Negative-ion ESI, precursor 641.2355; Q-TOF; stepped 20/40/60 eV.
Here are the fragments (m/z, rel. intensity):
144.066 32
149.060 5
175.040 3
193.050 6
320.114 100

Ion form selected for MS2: [2M-H]-. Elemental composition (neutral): C16H19NO6. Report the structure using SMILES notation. O=C(O)CC1CN(C(=O)Cc2ccc3c(c2)OCCO3)CCO1.
